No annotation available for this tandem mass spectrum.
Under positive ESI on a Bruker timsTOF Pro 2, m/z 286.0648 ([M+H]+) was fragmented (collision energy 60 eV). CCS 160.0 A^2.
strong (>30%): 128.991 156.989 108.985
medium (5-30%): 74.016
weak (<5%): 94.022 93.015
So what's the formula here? C13H13ClFNO3. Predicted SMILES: CC1(C(=O)O)CCN(C(=O)c2cc(Cl)ccc2F)C1.
